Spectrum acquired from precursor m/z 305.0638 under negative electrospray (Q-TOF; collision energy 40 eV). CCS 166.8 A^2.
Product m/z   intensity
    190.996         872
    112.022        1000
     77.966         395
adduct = [M-H]-
formula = C11H18N2O4S2
groups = carboxylic acid; sulfonamide; thiazole
smiles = CCc1ncc(S(=O)(=O)NC(CC(C)C)C(=O)O)s1
